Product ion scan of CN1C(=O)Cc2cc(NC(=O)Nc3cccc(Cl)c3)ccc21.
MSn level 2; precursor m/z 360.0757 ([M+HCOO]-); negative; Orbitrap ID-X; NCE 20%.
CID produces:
126.0109 (22) [C6H5ClN-]
161.0713 (6) [C9H9N2O-]
187.0504 (100) [C10H7N2O2-]
314.0694 (24) [C16H13ClN3O2-]
